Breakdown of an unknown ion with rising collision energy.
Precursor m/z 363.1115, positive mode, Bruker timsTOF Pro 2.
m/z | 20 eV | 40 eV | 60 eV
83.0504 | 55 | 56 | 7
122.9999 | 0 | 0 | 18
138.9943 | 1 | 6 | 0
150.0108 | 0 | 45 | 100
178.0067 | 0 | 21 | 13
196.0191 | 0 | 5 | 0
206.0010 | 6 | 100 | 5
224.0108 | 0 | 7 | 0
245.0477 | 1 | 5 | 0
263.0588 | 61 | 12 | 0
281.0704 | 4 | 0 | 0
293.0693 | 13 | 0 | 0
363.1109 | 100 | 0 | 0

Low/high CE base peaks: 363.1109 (C18H20ClN2O4+) / 150.0108 (C8H5ClN+).
adduct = [M+H]+
fragments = 293.0693 C14H14ClN2O3+, 263.0588 C13H12ClN2O2+, 206.0010 C10H5ClNO2+, 178.0067 C9H5ClNO+, 150.0108 C8H5ClN+, 83.0504 C5H7O+
formula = C18H19ClN2O4
smiles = N1(C(=O)c2coc(-c3ccccc3Cl)n2)CC(C)OC2(CCOC2)C1
